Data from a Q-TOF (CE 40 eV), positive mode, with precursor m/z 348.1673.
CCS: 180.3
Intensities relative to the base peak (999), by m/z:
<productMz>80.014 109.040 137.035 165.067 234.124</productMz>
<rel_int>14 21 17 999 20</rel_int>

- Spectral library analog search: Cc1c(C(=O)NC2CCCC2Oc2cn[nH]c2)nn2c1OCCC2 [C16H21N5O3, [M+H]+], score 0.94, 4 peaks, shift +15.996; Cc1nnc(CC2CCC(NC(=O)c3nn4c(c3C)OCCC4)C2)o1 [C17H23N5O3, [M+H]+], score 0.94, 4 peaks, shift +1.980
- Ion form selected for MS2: [M+H]+
- Neutral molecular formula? C16H21N5O4
- Give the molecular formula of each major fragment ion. 165.067 C8H9N2O2+
- What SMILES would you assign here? Cc1c(C(=O)NC2COCC2Oc2cnn(C)c2)nn2c1OCCC2
